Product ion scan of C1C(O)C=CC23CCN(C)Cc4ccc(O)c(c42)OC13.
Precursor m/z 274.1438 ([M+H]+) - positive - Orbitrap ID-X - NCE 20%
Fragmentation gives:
58.0647 (117, C3H8N+), 199.0750 (181, C13H11O2+), 217.0857 (239, C13H13O3+), 225.0908 (148, C15H13O2+), 256.1328 (120, C16H18NO2+), 274.1439 (999, C16H20NO3+)
